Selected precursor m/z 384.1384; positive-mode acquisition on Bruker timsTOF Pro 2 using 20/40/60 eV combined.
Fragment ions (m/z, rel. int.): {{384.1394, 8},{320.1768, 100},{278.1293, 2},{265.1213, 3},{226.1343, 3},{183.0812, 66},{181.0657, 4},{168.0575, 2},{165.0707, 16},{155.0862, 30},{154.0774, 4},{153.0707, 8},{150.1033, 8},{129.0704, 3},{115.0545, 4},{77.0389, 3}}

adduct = [M+H]+
formula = C20H21N3O3S
smiles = O=S(=O)(Cc1ccccc1Oc1ccccc1)c1nnc2n1CCCCC2
